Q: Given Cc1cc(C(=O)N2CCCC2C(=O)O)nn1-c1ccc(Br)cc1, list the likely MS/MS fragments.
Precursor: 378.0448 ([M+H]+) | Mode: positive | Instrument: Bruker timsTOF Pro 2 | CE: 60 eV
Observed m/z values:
88.0320 (18), 103.0425 (4), 109.0406 (2, C5H5N2O+), 114.0560 (2, C5H8NO2+), 115.0426 (46), 117.0583 (5), 129.0579 (16), 143.0375 (37), 154.9500 (4, C6H4Br+), 155.0613 (11, C10H7N2+), 156.0687 (19, C10H8N2+), 157.0771 (4, C10H9N2+), 158.0852 (6, C10H10N2+), 183.0559 (42, C11H7N2O+), 184.0639 (100, C11H8N2O+)
